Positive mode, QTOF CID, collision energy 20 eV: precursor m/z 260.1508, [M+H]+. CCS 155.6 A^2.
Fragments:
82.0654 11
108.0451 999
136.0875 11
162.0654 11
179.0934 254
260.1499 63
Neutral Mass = 259.1433
Candidate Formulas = C13H17N5O (+0.8 ppm), C13H25NS2 (+2.6 ppm), C12H22ClN3O (-6.2 ppm); 8 CHNOPSFCl formulas within 10 ppm
Formula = C13H17N5O
Smiles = Cn1cccc1C(=O)N1CCCCC1c1nc[nH]n1
